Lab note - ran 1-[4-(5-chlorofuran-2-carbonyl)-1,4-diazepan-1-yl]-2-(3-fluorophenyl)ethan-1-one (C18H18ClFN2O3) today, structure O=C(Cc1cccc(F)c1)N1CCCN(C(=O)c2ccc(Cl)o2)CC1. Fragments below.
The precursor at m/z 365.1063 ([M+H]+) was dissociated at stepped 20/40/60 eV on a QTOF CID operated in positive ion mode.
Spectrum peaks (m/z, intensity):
abundant [30-100%]: 128.974 [C5H2ClO2+]	229.074 [C10H14ClN2O2+]	109.045 [C7H6F+]	365.107 [C18H19ClFN2O3+]	186.032 [C8H9ClNO2+]	127.087 [C6H11N2O+] | less abundant [5-30%]: 158.001 [C6H5ClNO2+]	263.119 [C14H16FN2O2+]	99.092 [C5H11N2+]	83.030 | low abundance [0-5%]: 172.016 [C7H7ClNO2+]	99.056
